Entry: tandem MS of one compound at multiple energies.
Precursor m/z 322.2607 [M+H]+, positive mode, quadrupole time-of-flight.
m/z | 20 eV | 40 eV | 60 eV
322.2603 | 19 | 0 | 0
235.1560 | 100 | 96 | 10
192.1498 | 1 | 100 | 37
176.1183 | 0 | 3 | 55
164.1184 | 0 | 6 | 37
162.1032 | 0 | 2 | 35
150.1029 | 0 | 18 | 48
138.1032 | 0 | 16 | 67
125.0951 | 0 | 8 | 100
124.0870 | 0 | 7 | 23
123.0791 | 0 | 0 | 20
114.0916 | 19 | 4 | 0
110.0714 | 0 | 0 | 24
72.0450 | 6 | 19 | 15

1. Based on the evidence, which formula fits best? C17H31N5O
2. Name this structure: N-ethyl-N-(propan-2-yl)-4-{[5-(propan-2-yl)-1H-1,2,4-triazol-3-yl]methyl}piperidine-1-carboxamide
3. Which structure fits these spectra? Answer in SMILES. CCN(C(=O)N1CCC(Cc2n[nH]c(C(C)C)n2)CC1)C(C)C
